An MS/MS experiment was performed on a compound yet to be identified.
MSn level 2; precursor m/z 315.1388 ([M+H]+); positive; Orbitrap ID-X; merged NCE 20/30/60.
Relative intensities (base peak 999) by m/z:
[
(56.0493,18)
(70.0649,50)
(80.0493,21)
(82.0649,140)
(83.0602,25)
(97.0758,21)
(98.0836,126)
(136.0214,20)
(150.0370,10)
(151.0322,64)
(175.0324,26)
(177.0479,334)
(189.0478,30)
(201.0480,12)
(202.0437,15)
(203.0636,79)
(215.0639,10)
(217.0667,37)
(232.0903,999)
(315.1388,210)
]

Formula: C15H18N6S
Smiles: Cn1ncnc1CN1CCN(c2nsc3ccccc23)CC1
